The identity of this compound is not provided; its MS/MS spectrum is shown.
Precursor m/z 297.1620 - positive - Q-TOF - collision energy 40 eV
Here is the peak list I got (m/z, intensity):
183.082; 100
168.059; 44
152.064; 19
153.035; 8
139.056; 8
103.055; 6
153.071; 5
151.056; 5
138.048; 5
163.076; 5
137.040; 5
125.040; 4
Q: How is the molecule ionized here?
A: [M+H]+
Q: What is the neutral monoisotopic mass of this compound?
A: 296.1536
Q: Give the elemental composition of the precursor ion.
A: C15H22FN2O3+
Q: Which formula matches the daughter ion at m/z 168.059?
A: C9H9FO2+
Q: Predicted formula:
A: C15H21FN2O3
Q: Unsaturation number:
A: 6
Q: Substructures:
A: methoxy; urea; benzene ring; aryl fluoride
Q: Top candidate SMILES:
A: C=C(C)CNC(=O)NC(C)c1cc(OC)c(OC)cc1F
